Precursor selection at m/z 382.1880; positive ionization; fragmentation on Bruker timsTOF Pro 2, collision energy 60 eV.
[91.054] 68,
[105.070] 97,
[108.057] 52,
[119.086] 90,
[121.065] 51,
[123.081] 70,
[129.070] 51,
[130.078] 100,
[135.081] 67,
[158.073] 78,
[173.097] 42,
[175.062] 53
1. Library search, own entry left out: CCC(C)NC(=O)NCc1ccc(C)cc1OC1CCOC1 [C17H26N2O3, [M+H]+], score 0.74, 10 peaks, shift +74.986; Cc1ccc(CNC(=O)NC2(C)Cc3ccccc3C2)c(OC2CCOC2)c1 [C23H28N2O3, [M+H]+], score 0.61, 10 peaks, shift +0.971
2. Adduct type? [M+H]+
3. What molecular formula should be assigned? C20H23N5O3
4. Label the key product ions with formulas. 130.078 C10H10+; 123.081 C8H11O+; 119.086 C9H11+; 105.070 C8H9+; 91.054 C7H7+
5. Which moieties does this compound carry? amide; benzene ring; pyrimidine
6. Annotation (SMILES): Cc1ccc(CNC(=O)c2nc3nc(C)cc(C)n3n2)c(OC2CCOC2)c1
7. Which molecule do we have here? 5,7-dimethyl-N-{[4-methyl-2-(oxolan-3-yloxy)phenyl]methyl}-[1,2,4]triazolo[1,5-a]pyrimidine-2-carboxamide
